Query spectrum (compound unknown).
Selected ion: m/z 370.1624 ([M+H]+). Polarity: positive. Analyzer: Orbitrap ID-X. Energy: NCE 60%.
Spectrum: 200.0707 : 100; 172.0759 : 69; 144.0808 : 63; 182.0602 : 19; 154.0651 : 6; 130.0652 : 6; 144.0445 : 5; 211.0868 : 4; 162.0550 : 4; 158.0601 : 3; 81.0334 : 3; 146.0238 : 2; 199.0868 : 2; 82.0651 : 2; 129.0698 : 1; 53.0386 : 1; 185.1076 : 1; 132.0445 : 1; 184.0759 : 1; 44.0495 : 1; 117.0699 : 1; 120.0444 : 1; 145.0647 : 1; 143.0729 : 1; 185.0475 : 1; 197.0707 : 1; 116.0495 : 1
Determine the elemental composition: C17H19N7O3. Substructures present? amide; lactam; benzene ring. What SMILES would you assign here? CC12CCC(=O)N1c1ccccc1C(=O)N2CC(=O)NCCn1ncnn1.
